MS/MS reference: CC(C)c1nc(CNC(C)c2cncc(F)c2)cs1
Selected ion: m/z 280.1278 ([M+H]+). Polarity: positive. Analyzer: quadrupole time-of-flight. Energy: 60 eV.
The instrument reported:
strong (>30%): 70.9960 77.0395 96.0249 [C5H3FN+] 98.0405 [C5H5FN+] 124.0563 [C7H7FN+]
medium (5-30%): 76.0192 [C5H2N+] 95.0297 [C6H4F+] 140.0537 [C7H10NS+]
